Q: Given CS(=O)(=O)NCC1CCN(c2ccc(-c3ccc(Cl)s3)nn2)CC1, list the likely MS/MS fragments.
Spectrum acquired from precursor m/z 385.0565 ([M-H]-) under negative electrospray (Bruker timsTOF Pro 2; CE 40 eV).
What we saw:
strong (>30%): 93.997 [CH4NO2S-]
medium (5-30%): 78.974 [HNO2S-] 174.013 [C8H4N3S-] 209.990 [C8H5ClN3S-] 242.076 [C13H12N3S-]
weak (<5%): 78.985 [CH3O2S-] 144.999 [C8H3NS-] 278.053 [C13H13ClN3S-] 290.053 [C14H13ClN3S-] 307.079 [C14H16ClN4S-] 385.057 [C15H18ClN4O2S2-]
CCS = 200.1
